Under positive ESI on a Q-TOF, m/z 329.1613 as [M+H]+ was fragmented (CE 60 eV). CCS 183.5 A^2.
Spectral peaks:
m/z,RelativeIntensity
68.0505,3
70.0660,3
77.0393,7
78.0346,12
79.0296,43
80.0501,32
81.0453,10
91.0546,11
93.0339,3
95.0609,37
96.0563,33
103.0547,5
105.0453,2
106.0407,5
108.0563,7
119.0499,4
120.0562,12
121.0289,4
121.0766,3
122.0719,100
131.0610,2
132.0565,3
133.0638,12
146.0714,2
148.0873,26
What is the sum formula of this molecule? C17H20N4O3. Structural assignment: O=C(O)c1cccc(OCCN2CCN(c3ncccn3)CC2)c1.
